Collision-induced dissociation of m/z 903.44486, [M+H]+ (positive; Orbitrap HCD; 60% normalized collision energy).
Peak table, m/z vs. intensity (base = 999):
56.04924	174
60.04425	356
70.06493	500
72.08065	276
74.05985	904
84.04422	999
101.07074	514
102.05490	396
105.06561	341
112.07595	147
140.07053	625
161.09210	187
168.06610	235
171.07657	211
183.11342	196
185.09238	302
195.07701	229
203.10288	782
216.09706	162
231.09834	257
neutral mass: 902.4345
precursor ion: C37H63N10O16+
fragments: 203.10288 C8H15N2O4+, 84.04422 C4H6NO+, 74.05985 C3H8NO+
formula: C37H62N10O16
rdbe: 12
groups: carboxylic acid; amide; alcohol; primary amine; pyrrolidine
name: Rhodopsin Epitope Tag
smiles: CC(NC(=O)C1CCCN1C(=O)C(C)NC(=O)C(NC(=O)C(CCC(N)=O)NC(=O)C(CO)NC(=O)C(NC(=O)C(CCC(=O)O)NC(=O)C(N)C(C)O)C(C)O)C(C)C)C(=O)O
